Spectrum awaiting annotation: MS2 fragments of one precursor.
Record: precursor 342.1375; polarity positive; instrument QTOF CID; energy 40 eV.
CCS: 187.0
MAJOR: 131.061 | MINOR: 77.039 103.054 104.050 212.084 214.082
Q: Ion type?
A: [M+H]+
Q: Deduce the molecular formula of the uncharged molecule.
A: C19H20ClN3O
Q: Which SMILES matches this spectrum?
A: OCC1CN(Cc2ccc3cn[nH]c3c2)CC1c1ccc(Cl)cc1
